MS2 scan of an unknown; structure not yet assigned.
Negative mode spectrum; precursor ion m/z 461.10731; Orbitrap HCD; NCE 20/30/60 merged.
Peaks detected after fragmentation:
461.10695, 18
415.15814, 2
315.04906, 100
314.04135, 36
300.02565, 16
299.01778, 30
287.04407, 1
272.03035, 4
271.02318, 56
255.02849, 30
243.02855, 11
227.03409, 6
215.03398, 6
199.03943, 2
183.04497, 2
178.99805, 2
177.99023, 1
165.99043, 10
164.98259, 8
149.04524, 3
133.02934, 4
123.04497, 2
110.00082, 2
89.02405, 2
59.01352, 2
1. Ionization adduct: [M-H]-
2. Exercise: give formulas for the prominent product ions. 315.04906 C16H11O7-, 314.04135 C16H10O7-, 271.02318 C14H7O6-
3. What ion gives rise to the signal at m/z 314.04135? C16H10O7-
4. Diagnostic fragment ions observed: 59.01352 = acetate or sugar cross-ring ion
5. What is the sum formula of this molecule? C22H22O11
6. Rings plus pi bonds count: 12
7. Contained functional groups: phenol, alcohol, methoxy, glycoside, benzene ring
8. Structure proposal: COc1cc(O)c2c(=O)c(OC3OC(C)C(O)C(O)C3O)c(-c3ccc(O)cc3)oc2c1O
